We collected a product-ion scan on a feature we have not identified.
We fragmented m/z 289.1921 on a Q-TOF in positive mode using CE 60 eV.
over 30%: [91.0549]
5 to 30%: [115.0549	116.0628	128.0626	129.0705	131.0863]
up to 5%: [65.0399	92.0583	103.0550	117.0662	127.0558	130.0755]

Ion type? [M+H]+. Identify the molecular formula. C17H24N2O2. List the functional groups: amide, alcohol, tertiary amine, benzene ring, piperidine. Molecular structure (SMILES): OC1(CC(N)=O)CCCN(CC(C)=Cc2ccccc2)C1.
